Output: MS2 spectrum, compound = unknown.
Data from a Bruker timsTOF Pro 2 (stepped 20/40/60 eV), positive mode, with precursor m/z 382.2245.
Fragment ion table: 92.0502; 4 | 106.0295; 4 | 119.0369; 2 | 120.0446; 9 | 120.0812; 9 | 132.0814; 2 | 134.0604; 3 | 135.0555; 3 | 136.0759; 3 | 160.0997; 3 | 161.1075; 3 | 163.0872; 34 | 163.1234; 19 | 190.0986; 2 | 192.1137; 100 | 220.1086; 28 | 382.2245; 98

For [M+H]+ the neutral molecule weighs 382.2245 - 1.0073 = 381.2172.
Taking C21H27N5O2 from the 36 candidates at 10 ppm (+2.0 ppm error, RDBE 11).
Given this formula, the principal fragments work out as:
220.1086 C11H14N3O2+, loss of C10H14N2
192.1137 C10H14N3O+, loss of C11H14N2O
163.1234 C10H15N2+, loss of C11H13N3O2
163.0872 C9H11N2O+, loss of C12H17N3O
120.0812 C8H10N+, loss of C13H18N4O2
Parts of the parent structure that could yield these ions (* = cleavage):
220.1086 *C(=O)CNC(=O)c1ccc(CN(C)C)nc1
192.1137 *CNC(=O)c1ccc(CN(C)C)nc1
163.1234 *N1CCN(c2ccccc2)CC1
163.0872 *C(=O)c1ccc(CN(C)C)nc1
Final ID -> CN(C)Cc1ccc(C(=O)NCC(=O)N2CCN(c3ccccc3)CC2)cn1 | C21H27N5O2
Some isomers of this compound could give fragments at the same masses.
